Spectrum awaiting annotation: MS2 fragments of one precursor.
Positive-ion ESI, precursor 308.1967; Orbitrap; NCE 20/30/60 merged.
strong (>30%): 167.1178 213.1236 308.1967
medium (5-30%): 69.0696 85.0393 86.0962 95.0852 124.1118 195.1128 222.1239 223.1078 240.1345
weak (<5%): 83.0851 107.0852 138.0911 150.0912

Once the [M+H]+ adduct is accounted for, M = 308.1967 - 1.0073 = 307.1894 Da.
For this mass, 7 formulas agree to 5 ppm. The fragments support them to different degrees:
C14H27F2N3S +0.2 ppm, 62%
C16H25N3O3 -0.5 ppm, 100%
C9H25N9OS -2.8 ppm, 99%
C10H26N7O2P +2.8 ppm, 62%
C9H22FN9O2 +4.5 ppm, 74%
Preferred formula C16H25N3O3 -- -0.5 ppm, RDBE 6, strongest fragment support.
Sub-formulas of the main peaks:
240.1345 C11H18N3O3+, loss of C5H8
223.1078 C11H15N2O3+, loss of C5H11N
222.1239 C11H16N3O2+, loss of C5H10O
195.1128 C10H15N2O2+, loss of C6H11NO
167.1178 C9H15N2O+, loss of C7H11NO2
124.1118 C8H14N+, loss of C8H12N2O3
95.0852 C7H11+, loss of C9H15N3O3
86.0962 C5H12N+, loss of C11H14N2O3; leucine/isoleucine immonium
69.0696 C5H9+, loss of C11H17N3O3
With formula C16H25N3O3, the structure that explains the spectrum is CC1CCCCC12NC(=O)N(CC(=O)NC1CCCC1)C2=O.
